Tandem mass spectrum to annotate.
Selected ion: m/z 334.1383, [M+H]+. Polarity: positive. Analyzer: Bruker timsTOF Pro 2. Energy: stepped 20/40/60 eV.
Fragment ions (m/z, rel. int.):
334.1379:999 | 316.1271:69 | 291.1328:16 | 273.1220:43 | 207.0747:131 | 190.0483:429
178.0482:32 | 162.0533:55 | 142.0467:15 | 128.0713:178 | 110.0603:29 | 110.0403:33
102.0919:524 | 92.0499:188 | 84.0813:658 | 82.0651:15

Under [M+H]+, neutral M equals 334.1383 - 1.0073 = 333.1310 Da.
Mass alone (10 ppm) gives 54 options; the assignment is C14H18F3N3O3, error +3.0 ppm, RDBE 6.
Major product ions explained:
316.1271 C14H17F3N3O2+, loss of water (H2O)
207.0747 C8H10F3N2O+, loss of C6H9NO2
190.0483 C8H7F3NO+, loss of C6H12N2O2
128.0713 C6H10NO2+, loss of C8H9F3N2O
102.0919 C5H12NO+, loss of C9H7F3N2O2
92.0499 C6H6N+, loss of C8H13F3N2O3
84.0813 C5H10N+, loss of C9H9F3N2O3; tetrahydropyridinium (piperidine type)
Bond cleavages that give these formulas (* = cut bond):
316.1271 *C1CCCN(C(=O)NCc2cccnc2OCC(F)(F)F)C1
207.0747 *NCc1cccnc1OCC(F)(F)F
190.0483 *Cc1cccnc1OCC(F)(F)F
128.0713 *C(=O)N1CCCC(O)C1
Correct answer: O=C(NCc1cccnc1OCC(F)(F)F)N1CCCC(O)C1 with formula C14H18F3N3O3
